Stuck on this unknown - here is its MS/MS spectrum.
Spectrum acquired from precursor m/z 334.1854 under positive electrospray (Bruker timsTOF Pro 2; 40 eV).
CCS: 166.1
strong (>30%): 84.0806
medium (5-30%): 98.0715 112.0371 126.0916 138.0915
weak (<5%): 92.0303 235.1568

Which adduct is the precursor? [M+H]+
What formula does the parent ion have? C14H23F3N5O+
Interpreted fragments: 138.0915 C8H12NO+, 126.0916 C7H12NO+, 112.0371 C3H5F3N+, 98.0715 C4H8N3+, 84.0806 C5H10N+
Formula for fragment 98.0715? C4H8N3+
Write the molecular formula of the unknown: C14H22F3N5O
Hydrogen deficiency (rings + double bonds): 5
Propose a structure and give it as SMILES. Cc1nc(C)n(C2CCCN(C(=O)CCNCC(F)(F)F)C2)n1
Name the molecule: 1-[3-(3,5-dimethyl-1H-1,2,4-triazol-1-yl)piperidin-1-yl]-3-[(2,2,2-trifluoroethyl)amino]propan-1-one
